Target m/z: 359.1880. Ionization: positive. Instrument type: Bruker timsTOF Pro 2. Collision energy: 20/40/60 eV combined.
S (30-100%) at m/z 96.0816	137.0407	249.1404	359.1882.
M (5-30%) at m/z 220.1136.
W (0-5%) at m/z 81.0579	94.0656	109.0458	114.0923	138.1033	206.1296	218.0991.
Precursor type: [M+H]+
Which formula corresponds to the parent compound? C19H23FN4O2
Any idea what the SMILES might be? Cc1ccc(F)c(C(=O)NC2CCCN(Cc3noc(C4CC4)n3)C2)c1
